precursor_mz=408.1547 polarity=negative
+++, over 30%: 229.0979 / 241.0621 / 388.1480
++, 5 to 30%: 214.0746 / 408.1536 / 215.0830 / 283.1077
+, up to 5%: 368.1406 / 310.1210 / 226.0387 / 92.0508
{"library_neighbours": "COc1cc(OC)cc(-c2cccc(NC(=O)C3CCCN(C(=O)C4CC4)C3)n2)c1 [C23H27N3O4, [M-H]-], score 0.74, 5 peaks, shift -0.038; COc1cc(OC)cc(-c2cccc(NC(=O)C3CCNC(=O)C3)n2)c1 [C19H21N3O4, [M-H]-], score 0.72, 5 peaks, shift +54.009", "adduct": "[M-H]-", "neutral_mass": "409.1613", "formula": "C20H22F3N3O3", "smiles": "c1(NC(=O)C2CCN(CC(F)(F)F)C2)cccc(-c2cc(OC)cc(OC)c2)n1", "name": "N-[6-(3,5-dimethoxyphenyl)pyridin-2-yl]-1-(2,2,2-trifluoroethyl)pyrrolidine-3-carboxamide", "instrument": "Bruker timsTOF Pro 2", "collision_energy": "40 eV", "ccs": "199.6"}
